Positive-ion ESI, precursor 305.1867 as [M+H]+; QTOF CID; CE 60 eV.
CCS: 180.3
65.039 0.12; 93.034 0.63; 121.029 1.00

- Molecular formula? C17H24N2O3
- Which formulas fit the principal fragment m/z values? 121.029 C7H5O2+; 93.034 C6H5O+; 65.039 C5H5+
- How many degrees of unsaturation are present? 7
- What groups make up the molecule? amide, benzene ring, piperidine
- SMILES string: CC(C)COc1ccc(C(=O)N2CCC(C(N)=O)CC2)cc1
